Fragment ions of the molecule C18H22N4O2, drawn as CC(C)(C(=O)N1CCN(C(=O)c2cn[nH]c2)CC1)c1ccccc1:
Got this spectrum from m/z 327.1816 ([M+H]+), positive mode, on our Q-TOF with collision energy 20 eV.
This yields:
- Strong (over 30%): 119.086 [C9H11+] 181.109 [C8H13N4O+]
- Medium (5 to 30%): 91.055 327.183 [C18H23N4O2+]
- Weak (up to 5%): 87.092 [C4H11N2+] 233.165 [C14H21N2O+]
